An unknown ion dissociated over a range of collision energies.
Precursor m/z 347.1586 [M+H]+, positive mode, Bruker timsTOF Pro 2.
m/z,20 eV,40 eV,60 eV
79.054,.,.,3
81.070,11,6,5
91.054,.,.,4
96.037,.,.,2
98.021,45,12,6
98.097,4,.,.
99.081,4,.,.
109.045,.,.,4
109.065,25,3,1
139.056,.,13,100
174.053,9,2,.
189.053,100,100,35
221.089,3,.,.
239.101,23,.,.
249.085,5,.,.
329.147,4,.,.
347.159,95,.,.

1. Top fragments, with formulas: 239.101 C9H14F3N2O2+; 189.053 C9H8F3O+; 109.065 C7H9O+; 98.021 C2H3F3N+; 81.070 C6H9+
2. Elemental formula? C16H21F3N2O3
3. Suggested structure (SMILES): COc1ccc(C(NC(=O)NC2CCC(O)CC2)C(F)(F)F)cc1
